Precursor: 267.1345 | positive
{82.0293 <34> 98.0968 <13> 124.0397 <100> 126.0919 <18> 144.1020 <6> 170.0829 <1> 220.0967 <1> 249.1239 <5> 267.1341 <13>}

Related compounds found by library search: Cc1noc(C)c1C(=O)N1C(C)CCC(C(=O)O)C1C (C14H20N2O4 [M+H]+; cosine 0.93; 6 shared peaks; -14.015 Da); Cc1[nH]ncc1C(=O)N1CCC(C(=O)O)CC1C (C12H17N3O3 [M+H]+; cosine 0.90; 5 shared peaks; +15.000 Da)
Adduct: [M+H]+
Exact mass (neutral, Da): 266.1267
Which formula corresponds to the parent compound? C13H18N2O4
Key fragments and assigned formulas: 249.1239 C13H17N2O3+; 144.1020 C7H14NO2+; 126.0919 C7H12NO+; 124.0397 C6H6NO2+; 98.0968 C6H12N+; 82.0293 C4H4NO+
Which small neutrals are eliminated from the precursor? H2O (water) to 249.1239
Substructures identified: carboxylic acid; amide; piperidine
Tentative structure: O=C(c1c(C)noc1C)N1CC(C(=O)O)CCC1C
Instrument: Bruker timsTOF Pro 2
Which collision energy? stepped 20/40/60 eV
CCS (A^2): 155.8
